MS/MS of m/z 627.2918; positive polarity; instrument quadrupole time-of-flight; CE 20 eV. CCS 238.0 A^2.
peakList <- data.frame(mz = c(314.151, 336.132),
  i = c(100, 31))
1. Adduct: [2M+H]+
2. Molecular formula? C17H19N3O3
